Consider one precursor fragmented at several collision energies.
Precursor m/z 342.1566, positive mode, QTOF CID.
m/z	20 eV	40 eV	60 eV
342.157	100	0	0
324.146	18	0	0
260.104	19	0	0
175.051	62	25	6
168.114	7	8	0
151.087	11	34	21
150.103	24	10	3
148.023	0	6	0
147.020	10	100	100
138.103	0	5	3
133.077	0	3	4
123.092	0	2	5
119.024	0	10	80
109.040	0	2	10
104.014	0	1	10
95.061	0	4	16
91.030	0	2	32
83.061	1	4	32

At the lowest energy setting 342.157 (C17H20N5O3+) is the base peak; at the highest, 147.020 (C7H3N2O2+) is.
1. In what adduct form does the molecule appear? [M+H]+
2. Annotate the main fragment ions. 324.146 C17H18N5O2+; 260.104 C13H14N3O3+; 175.051 C9H7N2O2+; 151.087 C8H11N2O+; 150.103 C8H12N3+; 147.020 C7H3N2O2+; 119.024 C6H3N2O+; 104.014 C6H2NO+
3. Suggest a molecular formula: C17H19N5O3
4. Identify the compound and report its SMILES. CCc1noc2ncc(C(=O)NC3CCOC3c3ccnn3C)cc12
5. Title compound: 3-ethyl-N-[(2S,3S)-2-(1-methyl-1H-pyrazol-5-yl)oxolan-3-yl]-[1,2]oxazolo[5,4-b]pyridine-5-carboxamide
